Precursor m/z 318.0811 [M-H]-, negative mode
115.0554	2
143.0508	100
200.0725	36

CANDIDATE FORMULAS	C16H17NO4S (+1.7 ppm), C12H16F2N3O3P (-4.3 ppm), C10H18N5O3PS (+4.9 ppm); 58 CHNOPSFCl formulas within 10 ppm
FORMULA	C16H17NO4S
PRECURSOR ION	C16H16NO4S-
FRAGMENTS	200.0725 C12H10NO2-; 143.0508 C10H7O-
GROUPS	amide; sulfone; phenol; benzene ring
SMILES	CN(C(=O)c1cc2ccccc2cc1O)C1CCS(=O)(=O)C1
INSTRUMENT	Bruker timsTOF Pro 2
COLLISION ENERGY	40 eV
CCS	173.7
